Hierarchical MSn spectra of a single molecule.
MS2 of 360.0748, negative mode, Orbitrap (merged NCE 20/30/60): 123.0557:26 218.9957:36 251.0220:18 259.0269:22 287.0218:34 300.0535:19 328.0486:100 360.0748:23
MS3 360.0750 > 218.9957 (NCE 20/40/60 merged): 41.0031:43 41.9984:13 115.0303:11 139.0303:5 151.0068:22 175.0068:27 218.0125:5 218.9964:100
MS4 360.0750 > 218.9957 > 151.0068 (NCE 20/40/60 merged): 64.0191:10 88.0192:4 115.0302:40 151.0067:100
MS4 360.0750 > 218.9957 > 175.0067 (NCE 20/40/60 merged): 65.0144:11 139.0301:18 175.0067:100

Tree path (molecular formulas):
C17H15ClN3O4- -(C7H11NO2)-> C10H4ClN2O2- -(CO2)-> C9H4ClN2-
Adduct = [M-H]-
Formula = C17H16ClN3O4
Smiles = c1(C(=O)OC)c(NCc2c(C)noc2C)c2cccc(Cl)c2[nH]c1=O
